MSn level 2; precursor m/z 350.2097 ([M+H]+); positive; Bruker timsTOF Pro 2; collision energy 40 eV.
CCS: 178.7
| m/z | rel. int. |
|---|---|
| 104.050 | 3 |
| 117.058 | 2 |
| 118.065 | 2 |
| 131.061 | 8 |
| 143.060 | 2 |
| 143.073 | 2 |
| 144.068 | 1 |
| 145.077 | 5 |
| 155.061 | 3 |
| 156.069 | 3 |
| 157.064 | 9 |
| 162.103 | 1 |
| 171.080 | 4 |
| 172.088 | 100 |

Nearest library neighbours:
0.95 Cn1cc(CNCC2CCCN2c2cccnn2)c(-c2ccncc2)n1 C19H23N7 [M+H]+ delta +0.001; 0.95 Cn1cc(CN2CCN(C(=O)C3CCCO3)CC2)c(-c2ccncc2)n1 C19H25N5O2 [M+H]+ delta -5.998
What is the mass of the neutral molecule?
349.2015
Elemental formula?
C19H23N7
Which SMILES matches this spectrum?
Cn1cc(CNC2CCCN(c3cccnn3)C2)c(-c2ccncc2)n1
